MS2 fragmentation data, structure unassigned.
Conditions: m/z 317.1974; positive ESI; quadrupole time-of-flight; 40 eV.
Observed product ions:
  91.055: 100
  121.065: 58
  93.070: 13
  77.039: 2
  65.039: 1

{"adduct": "[M+H]+", "formula": "C17H24N4O2", "smiles": "COc1ccccc1CN1CCCC(c2nc(N(C)C)no2)C1"}
